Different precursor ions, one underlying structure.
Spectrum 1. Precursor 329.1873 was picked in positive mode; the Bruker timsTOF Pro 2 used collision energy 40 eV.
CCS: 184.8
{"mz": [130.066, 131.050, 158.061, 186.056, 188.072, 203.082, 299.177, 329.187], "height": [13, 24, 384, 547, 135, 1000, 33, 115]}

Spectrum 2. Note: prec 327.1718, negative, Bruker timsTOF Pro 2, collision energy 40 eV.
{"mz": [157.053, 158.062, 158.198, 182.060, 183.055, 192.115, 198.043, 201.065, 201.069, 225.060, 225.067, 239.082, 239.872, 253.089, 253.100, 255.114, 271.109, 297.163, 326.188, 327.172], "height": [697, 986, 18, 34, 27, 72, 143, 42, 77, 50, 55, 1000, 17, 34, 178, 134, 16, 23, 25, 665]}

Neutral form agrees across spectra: 328.1800 from 329.1873 as [M+H]+; 328.1791 from 327.1718 as [M-H]-.
FORMULA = C19H24N2O3
FRAGMENTS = from the [M-H]- precursor, 255.114 C15H15N2O2-; 253.100 C15H13N2O2-; 239.082 C14H11N2O2-; 158.062 C10H8NO-; 157.053 C10H7NO-
SMILES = O=C(NC(C1CC1)C(C)(C)CO)c1cc2cc(O)ccc2nc1C
NAME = N-(1-cyclopropyl-3-hydroxy-2,2-dimethylpropyl)-6-hydroxy-2-methylquinoline-3-carboxamide
